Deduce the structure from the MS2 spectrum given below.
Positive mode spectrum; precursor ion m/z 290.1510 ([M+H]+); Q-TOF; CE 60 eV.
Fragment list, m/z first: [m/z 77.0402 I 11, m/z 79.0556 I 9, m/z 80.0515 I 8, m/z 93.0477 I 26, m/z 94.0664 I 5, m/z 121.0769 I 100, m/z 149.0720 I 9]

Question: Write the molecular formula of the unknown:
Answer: C15H19N3O3
Question: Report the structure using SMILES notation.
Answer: Cc1nccc(CCC(=O)NC2CC(C(=O)O)C3CC23)n1
